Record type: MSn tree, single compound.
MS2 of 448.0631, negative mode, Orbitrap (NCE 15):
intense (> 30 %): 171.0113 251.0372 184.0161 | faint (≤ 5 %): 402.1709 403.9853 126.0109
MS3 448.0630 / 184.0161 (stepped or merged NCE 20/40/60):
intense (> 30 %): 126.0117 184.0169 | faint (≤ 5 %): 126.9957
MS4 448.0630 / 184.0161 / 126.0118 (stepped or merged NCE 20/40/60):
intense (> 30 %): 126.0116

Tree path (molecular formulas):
C21H19ClNO6S-, minus C13H12O4S gives C8H7ClNO2-, minus C2H2O2 gives C6H5ClN-
adduct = [M-H]-
formula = C21H20ClNO6S
smiles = COc1ccc(S(=O)(=O)C(CNC(=O)COc2ccc(Cl)cc2)c2ccco2)cc1
